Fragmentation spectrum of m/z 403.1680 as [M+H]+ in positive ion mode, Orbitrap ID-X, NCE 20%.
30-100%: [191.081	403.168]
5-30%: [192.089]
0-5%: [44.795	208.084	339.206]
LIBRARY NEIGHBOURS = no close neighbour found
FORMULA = C21H26N2O4S
SMILES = Cc1c(C)c(C)c(S(=O)(=O)Nc2ccc3c(c2)C(=O)N(C)CCO3)c(C)c1C
